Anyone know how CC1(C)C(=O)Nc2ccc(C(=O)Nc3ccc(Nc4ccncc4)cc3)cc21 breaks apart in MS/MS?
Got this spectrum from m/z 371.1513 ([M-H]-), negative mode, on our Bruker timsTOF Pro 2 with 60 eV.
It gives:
mz        abundance
-------------------
355.120   17
340.095   3
327.125   7
312.114   4
210.068   57
208.051   3
184.088   7
183.080   2
167.061   4
160.077   13
159.068   11
145.053   100
144.046   21
117.046   3
Ion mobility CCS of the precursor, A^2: 207.2
